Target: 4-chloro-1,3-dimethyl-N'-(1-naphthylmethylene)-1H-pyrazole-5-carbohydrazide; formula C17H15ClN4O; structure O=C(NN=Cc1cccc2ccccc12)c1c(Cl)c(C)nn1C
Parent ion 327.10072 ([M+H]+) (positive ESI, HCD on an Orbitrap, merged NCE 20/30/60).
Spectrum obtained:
[
54.03355 : 60
62.99932 : 26
87.99444 : 25
90.01022 : 82
127.05402 : 63
131.03696 : 804
141.06986 : 20
145.06464 : 300
154.06500 : 758
155.06021 : 417
156.03221 : 28
157.01622 : 206
174.04296 : 137
197.07081 : 204
199.03798 : 51
218.04825 : 35
327.10068 : 1000
]
